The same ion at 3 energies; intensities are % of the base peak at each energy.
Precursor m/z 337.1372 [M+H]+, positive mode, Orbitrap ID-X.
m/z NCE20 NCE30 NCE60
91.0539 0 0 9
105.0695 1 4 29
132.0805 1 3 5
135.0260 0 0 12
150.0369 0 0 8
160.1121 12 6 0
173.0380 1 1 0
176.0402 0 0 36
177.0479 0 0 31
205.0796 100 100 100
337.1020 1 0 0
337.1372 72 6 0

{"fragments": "205.0796 C11H13N2S+, 177.0479 C9H9N2S+, 176.0402 C9H8N2S+, 160.1121 C11H14N+, 105.0695 C8H9+", "formula": "C20H20N2OS", "smiles": "CCN(C(=O)CCc1ccccc1)c1nc(-c2ccccc2)cs1"}
